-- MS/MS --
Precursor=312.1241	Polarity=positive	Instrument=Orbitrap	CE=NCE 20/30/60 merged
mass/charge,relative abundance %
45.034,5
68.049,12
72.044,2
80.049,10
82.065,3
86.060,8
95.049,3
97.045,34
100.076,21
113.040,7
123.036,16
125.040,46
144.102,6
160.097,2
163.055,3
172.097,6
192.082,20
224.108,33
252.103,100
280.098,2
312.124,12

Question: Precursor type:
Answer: [M+H]+
Question: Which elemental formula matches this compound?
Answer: C15H18FNO5
Question: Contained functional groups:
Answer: ester; amide; methoxy; benzene ring; pyrrolidine; aryl fluoride
Question: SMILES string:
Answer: COC(=O)C1CC(OC)CN1C(=O)COc1ccc(F)cc1
